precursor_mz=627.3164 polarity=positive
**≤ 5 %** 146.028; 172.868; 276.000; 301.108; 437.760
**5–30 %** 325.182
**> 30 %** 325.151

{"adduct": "[2M+Na]+", "formula": "C17H22N2O3", "instrument": "Bruker timsTOF Pro 2", "collision_energy": "40 eV", "ccs": "261.0"}
